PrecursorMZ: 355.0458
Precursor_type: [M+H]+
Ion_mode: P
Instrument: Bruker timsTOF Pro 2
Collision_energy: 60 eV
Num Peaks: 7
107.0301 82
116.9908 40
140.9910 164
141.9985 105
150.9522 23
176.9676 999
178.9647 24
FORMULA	C13H17Cl2FN2O2S
GROUPS	tertiary amine; sulfonamide; benzene ring; piperazine; aryl fluoride; aryl chloride
SMILES	Fc1ccc(CN2CCN(S(=O)(=O)CC)CC2)c(Cl)c1Cl
